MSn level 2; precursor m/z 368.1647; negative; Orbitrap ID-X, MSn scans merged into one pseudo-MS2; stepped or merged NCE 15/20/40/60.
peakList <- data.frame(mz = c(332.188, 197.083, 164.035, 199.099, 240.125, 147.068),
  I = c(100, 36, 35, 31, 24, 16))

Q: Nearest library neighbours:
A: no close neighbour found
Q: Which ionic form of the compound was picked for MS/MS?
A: [M+Cl]-
Q: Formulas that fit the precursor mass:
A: C20H23N5 (-0.1 ppm), C16H28FNO5 (+0.4 ppm), C17H32FNS2 (-2.2 ppm), C9H26ClF2N9 (-4.4 ppm), C17H29F2NOS (+4.5 ppm); 9 CHNOPSFCl formulas within 5 ppm
Q: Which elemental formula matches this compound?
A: C20H23N5
Q: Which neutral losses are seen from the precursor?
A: ClH (hydrogen chloride) to 332.188
Q: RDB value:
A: 12
Q: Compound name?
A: 2-benzyl-5-{6-methyl-5H-pyrrolo[3,2-d]pyrimidin-4-yl}-octahydropyrrolo[3,4-c]pyrrole
Q: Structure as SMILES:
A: Cc1cc2ncnc(N3CC4CN(Cc5ccccc5)CC4C3)c2[nH]1
